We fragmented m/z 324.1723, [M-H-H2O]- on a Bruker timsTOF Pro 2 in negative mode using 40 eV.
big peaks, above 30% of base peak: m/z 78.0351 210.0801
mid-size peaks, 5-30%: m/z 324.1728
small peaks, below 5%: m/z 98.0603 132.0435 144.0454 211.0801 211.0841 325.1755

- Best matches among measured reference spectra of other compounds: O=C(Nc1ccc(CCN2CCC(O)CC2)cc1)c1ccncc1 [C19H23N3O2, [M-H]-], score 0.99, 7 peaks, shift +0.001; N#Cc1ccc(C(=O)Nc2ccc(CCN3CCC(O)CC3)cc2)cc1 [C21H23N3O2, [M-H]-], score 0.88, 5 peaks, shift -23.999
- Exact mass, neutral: 343.1896
- Formula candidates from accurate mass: C19H25N3O3 (+1.6 ppm), C18H30ClNO3 (-3.7 ppm), C12H22FN9O2 (+6.1 ppm), C14H31F2N3S2 (-7.6 ppm), C17H24F3N3O (+8.7 ppm); 39 CHNOPSFCl formulas within 10 ppm
- From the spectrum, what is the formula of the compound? C19H25N3O3
- Can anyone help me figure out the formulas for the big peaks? 210.0801 C13H10N2O-; 144.0454 C9H6NO-; 78.0351 C5H4N-
- Write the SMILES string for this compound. Cc1ccc(N2CCC(C(=O)N3CCC4C(C3)C4C(=O)O)CC2)nc1
- Which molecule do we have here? rac-(1R,6S,7S)-3-[1-(5-methylpyridin-2-yl)piperidine-4-carbonyl]-3-azabicyclo[4.1.0]heptane-7-carboxylic acid
